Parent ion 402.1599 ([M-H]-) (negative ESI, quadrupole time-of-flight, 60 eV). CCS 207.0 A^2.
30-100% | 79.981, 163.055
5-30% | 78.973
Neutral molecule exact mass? 403.1678. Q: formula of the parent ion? C19H24N5O3S-. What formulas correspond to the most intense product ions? 163.055 C5H11N2O2S-, 79.981 H2NO2S-, 78.973 HNO2S-. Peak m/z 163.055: C5H11N2O2S-. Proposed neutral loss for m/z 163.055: C14H13N3O. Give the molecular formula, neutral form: C19H25N5O3S. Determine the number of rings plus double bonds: 10. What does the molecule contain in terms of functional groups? sulfonamide; urea; benzene ring; piperidine; pyrazole. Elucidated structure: Cc1c(C2CC2)nn(-c2ccccc2)c1NC(=O)N1CCC(S(N)(=O)=O)CC1.
